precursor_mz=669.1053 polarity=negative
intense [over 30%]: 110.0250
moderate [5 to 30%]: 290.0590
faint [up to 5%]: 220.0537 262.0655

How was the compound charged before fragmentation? [2M-H]-. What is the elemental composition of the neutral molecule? C16H14ClNO5. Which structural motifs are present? carboxylic acid; amide; benzene ring; furan; aryl chloride. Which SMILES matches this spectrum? O=C(O)c1coc(C(=O)NC2CCOC2c2ccc(Cl)cc2)c1. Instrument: Bruker timsTOF Pro 2. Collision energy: 60 eV. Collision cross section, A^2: 265.2.
